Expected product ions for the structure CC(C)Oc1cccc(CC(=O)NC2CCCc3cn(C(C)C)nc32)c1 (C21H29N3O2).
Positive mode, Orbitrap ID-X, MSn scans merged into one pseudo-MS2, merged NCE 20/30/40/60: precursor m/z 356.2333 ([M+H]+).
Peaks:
41.0386:27 51.0229:77 53.0386:72 54.0338:58 65.0385:30 67.0542:71 77.0385:87 80.0494:64 81.0447:117 81.0572:49 93.0573:29 94.0651:378 95.0491:83 104.0494:30 105.0447:33 106.0525:23 121.0760:999 163.1229:723
